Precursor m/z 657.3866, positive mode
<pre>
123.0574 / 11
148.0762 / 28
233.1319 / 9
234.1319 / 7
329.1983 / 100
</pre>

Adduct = [2M+H]+
Formula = C18H24N4O2
Smiles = CCn1cc(C2CN(C(=O)c3ccc(N(C)C)cc3)CCO2)cn1
Name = 4-[2-(1-ethyl-1H-pyrazol-4-yl)morpholine-4-carbonyl]-N,N-dimethylaniline
Instrument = Bruker timsTOF Pro 2
Collision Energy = 40 eV
Ccs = 264.3
